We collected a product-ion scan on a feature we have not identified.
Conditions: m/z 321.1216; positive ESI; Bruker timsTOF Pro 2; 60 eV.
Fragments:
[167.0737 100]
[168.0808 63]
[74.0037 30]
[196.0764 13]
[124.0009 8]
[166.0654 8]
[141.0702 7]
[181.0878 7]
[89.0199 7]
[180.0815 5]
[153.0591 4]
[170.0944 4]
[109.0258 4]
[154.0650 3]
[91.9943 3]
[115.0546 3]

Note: [M+H]+ assumed; M = 321.1216 - 1.0073 = 320.1143 Da.
Of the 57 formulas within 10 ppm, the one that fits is C17H15F3N2O (+2.1 ppm, RDBE 10).
Working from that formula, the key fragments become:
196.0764 C13H10NO+, loss of C4H6F3N
168.0808 C12H10N+, loss of C5H6F3NO
166.0654 C12H8N+, loss of C5H8F3NO
124.0009 C3HF3NO+, loss of C14H15N
89.0199 C4H3F2+, loss of C13H13FN2O
The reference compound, Cc1c(C(=O)N2CCC2C(F)(F)F)cccc1-c1ccccn1, has the formula C17H15F3N2O.
Positional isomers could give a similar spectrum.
